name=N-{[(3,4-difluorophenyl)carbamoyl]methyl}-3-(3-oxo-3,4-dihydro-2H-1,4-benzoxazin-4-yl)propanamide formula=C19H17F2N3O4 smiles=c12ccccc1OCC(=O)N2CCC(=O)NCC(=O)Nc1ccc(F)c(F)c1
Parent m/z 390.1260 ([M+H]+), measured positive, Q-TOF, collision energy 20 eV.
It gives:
- 204.066/1.000
- 261.088/0.230 <C13H13N2O4+>
- 162.055/0.152 <C9H8NO2+>
- 112.040/0.111 <C5H6NO2+>
- 150.056/0.039
Collision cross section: 195.6
